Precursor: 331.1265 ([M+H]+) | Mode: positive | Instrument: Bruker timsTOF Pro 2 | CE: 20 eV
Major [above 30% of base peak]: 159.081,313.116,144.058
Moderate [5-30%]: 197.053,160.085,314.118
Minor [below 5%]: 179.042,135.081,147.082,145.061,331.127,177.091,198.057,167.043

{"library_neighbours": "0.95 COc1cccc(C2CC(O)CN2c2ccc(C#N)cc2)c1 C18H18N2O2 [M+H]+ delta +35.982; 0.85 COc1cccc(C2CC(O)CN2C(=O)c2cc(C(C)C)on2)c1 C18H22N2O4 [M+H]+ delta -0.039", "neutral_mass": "330.1180", "candidate_formulas": "C18H16F2N2O2 (+3.8 ppm), C23H19Cl (+5.1 ppm), C17H18N2O5 (-7.1 ppm), C9H20ClFN6O4 (-8.0 ppm); 66 CHNOPSFCl formulas within 10 ppm", "formula": "C18H16F2N2O2", "fragments": "313.116 C18H15F2N2O+; 197.053 C9H7F2N2O+; 179.042 C9H5F2N2+", "smiles": "c1(N2CC(O)CC2c2cccc(OC)c2)c(F)cc(C#N)cc1F"}
